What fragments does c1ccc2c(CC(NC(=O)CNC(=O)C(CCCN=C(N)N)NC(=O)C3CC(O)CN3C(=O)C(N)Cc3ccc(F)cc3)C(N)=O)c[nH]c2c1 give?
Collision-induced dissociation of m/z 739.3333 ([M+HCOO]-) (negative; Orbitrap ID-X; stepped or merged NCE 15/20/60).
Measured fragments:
693.325[1.000][C33H42FN10O6-] 95.025[0.458][C4H3N2O-] 130.062[0.334][C4H8N3O2-] 243.145[0.225] 225.135[0.134] 226.129[0.131] 99.019[0.113][C3H3N2O2-] 415.219[0.109] 112.051[0.100][C4H6N3O-] 167.082[0.094][C8H11N2O2-]
129.066[0.067][C5H9N2O2-] 170.093[0.065][C7H12N3O2-]
